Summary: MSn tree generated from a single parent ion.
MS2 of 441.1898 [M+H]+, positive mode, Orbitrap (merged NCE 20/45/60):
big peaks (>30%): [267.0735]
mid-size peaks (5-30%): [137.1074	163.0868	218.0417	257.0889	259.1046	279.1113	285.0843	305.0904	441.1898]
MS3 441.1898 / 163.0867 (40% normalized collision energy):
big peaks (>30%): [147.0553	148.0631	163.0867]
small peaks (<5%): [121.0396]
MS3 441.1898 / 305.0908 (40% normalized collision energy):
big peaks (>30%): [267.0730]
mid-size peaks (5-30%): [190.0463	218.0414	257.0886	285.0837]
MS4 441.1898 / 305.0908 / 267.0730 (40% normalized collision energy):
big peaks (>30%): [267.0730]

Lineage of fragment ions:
C24H24F3N4O+, minus C15H13F3N2 gives C9H11N2O+
C24H24F3N4O+, minus C8H12N2 gives C16H12F3N2O+, minus FH3O gives C16H9F2N2+
Formula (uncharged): C24H23F3N4O. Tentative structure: CC(C)c1ccc(NC(=O)c2c(-c3cc(F)ccc3F)ccnc2N2CCC(F)C2)cn1. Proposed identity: Nav1.1 activator 1.
